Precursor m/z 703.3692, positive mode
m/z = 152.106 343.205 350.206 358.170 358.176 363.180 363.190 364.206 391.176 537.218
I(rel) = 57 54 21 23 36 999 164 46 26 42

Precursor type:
[2M+Na]+
Monoisotopic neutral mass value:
340.1899
Determine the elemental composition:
C19H24N4O2
Parent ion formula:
C38H48N8NaO4+
Annotated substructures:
amide, benzene ring, piperazine, imidazole
Structure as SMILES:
O=C(c1ccc2[nH]cnc2c1)N1CCN(C(=O)C2CCCCC2)CC1
Instrument:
Bruker timsTOF Pro 2
Energy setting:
stepped 20/40/60 eV
